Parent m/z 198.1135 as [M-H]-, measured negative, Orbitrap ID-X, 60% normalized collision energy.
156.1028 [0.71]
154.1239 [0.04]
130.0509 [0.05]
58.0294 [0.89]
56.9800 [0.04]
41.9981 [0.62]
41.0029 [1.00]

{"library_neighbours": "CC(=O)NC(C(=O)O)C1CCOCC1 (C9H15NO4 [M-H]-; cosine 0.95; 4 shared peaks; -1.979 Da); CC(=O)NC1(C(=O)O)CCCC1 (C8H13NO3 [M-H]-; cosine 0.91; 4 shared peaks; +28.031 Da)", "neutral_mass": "199.1208", "formula": "C10H17NO3", "fragments": "156.1028 C8H14NO2-; 130.0509 C5H8NO3-; 58.0294 C2H4NO-; 41.9981 CNO-; 41.0029 C2HO-", "class": "Carboxylic acids and derivatives", "smiles": "C1(NC(C)=O)(C(=O)O)CCC(C)CC1"}
